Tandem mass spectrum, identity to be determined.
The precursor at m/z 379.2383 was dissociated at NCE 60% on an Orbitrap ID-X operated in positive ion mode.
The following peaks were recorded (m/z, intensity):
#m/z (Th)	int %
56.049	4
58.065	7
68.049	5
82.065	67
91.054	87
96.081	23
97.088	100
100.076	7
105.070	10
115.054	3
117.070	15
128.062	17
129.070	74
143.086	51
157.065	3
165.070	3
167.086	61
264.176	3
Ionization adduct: [M+H]+
Molecular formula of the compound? C24H30N2O2
Canonical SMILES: CCN1CC(CCN2CCOCC2)C(c2ccccc2)(c2ccccc2)C1=O
Known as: doxapram
